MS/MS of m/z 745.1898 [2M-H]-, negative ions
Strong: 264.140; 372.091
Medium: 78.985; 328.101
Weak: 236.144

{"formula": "C19H19NO5S", "fragments": "372.091 C19H18NO5S-, 328.101 C18H18NO3S-, 78.985 CH3O2S-", "name": "2-[3-(methanesulfonylmethyl)benzoyl]-1,2,3,4-tetrahydroisoquinoline-3-carboxylic acid", "smiles": "C1c2ccccc2CN(C(=O)c2cccc(CS(C)(=O)=O)c2)C1C(=O)O", "instrument": "Bruker timsTOF Pro 2", "collision_energy": "60 eV", "ccs": "258.0"}
